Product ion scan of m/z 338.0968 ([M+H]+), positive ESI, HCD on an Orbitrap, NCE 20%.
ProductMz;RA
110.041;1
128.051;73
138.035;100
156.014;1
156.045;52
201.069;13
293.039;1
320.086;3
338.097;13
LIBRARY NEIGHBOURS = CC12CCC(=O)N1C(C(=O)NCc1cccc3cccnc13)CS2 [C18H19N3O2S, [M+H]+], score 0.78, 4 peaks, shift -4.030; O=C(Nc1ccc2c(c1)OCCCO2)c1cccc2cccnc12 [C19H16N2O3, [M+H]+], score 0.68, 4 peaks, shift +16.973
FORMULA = C15H16FN3O3S
SMILES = CN(C)S(=O)(=O)c1cccc(NC(=O)Cc2ccc(F)cn2)c1
